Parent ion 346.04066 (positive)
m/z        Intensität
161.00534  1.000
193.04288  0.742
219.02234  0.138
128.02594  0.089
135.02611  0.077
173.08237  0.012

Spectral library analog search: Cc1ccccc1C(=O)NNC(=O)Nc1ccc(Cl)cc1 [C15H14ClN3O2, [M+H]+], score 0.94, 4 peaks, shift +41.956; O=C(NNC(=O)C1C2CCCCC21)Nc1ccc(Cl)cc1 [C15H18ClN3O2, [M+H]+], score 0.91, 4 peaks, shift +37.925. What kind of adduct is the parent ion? [M+H]+. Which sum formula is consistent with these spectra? C16H12ClN3O2S. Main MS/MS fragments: 219.02234 C10H7N2O2S+, 193.04288 C9H9N2OS+, 161.00534 C9H5OS+, 135.02611 C8H7S+, 128.02594 C6H7ClN+. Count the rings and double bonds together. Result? 12. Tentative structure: O=C(NNC(=O)c1csc2ccccc12)Nc1cccc(Cl)c1. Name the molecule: 2-(1-benzothien-3-ylcarbonyl)-N-(3-chlorophenyl)hydrazinecarboxamide. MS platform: Orbitrap ID-X. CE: NCE 20%.
